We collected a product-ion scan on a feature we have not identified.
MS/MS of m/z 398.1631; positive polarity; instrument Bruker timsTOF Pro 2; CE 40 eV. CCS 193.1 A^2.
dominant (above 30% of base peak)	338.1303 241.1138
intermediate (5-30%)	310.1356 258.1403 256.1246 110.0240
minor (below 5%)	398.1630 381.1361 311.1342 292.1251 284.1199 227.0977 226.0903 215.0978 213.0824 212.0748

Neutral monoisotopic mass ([M+H]+): 398.1631 - 1.0073 = 397.1558 Da
110 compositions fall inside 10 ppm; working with C20H20FN5O3 (+2.0 ppm; RDBE 13).
Proposed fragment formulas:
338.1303 C19H17FN3O2+, loss of CH4N2O
310.1356 C18H17FN3O+, loss of C2H4N2O2
258.1403 C15H17FN3+, loss of C5H4N2O3
256.1246 C15H15FN3+, loss of C5H6N2O3
241.1138 C15H14FN2+, loss of C5H7N3O3
227.0977 C14H12FN2+, loss of C6H9N3O3
213.0824 C13H10FN2+, loss of C7H11N3O3
212.0748 C13H9FN2+, loss of C7H12N3O3
110.0240 C5H4NO2+, loss of C15H17FN4O
Q: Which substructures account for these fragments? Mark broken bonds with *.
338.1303 *C(=O)CC(*)C(=O)N1CCC(c2nccc(-c3ccc(F)cc3)n2)CC1
310.1356 *CC(*)C(=O)N1CCC(c2nccc(-c3ccc(F)cc3)n2)CC1
258.1403 *N1CCC(c2nccc(-c3ccc(F)cc3)n2)CC1
256.1246 *N1CCC(c2nccc(-c3ccc(F)cc3)n2)CC1
The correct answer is (6S)-6-{4-[4-(4-fluorophenyl)pyrimidin-2-yl]piperidine-1-carbonyl}-1,3-diazinane-2,4-dione, C20H20FN5O3, SMILES N1(C(=O)C2CC(=O)NC(=O)N2)CCC(c2nccc(-c3ccc(F)cc3)n2)CC1.
